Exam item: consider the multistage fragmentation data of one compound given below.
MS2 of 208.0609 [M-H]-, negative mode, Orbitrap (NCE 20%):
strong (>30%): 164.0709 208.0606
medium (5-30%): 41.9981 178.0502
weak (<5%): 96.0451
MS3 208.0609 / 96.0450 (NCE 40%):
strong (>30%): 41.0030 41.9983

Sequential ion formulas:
C10H10NO4-, minus C5H4O3 gives C5H6NO-
- Formula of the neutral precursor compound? C10H11NO4
- Any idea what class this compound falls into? Organoheterocyclic compounds / Pyrrolidines
- Can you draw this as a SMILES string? O=C(O)C1CC(=O)N(Cc2ccco2)C1
